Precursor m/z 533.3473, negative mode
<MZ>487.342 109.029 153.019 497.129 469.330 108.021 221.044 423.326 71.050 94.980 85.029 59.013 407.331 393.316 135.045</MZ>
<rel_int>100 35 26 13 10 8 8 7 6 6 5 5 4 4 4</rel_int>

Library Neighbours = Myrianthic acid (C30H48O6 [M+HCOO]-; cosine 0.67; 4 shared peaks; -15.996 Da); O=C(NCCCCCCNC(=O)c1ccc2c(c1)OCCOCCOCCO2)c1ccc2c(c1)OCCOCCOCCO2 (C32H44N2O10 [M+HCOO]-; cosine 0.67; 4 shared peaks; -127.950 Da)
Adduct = [M+HCOO]-
Candidate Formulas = C23H45FN6O4 (+1.0 ppm), C30H48O5 (-2.2 ppm), C26H52N2O2S2 (+4.3 ppm); 27 CHNOPSFCl formulas within 5 ppm
Formula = C30H48O5
Neutral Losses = CH2O2 (formic acid from the adduct) to 487.342
Diagnostic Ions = 59.013 = acetate or sugar cross-ring ion
Class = Triterpenoids
Np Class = Terpenoids; Triterpenoids; Ursane and Taraxastane triterpenoids
Smiles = CC1CCC2(C(=O)O)CCC3(C)C(=CCC4C5(C)CC(O)C(O)C(C)(C)C5CCC43C)C2C1(C)O
Instrument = Orbitrap ID-X, MSn scans merged into one pseudo-MS2
Collision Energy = NCE 15/20/40/60 merged
